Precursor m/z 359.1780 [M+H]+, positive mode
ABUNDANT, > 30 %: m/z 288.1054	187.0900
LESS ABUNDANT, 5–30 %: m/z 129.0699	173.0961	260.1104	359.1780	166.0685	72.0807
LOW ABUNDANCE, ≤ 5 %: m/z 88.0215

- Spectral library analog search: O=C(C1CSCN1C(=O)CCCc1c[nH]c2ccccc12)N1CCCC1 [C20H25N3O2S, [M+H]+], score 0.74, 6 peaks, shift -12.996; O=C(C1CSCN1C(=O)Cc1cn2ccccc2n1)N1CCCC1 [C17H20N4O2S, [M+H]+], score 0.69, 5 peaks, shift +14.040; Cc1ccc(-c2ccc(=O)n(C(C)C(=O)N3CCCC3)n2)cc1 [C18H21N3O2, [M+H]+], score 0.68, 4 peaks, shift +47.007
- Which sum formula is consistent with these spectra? C20H26N2O2S
- Top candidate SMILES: O=C(C1CSCN1C(=O)CC1CCc2ccccc2C1)N1CCCC1
- Instrument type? Orbitrap ID-X
- Collision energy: NCE 15
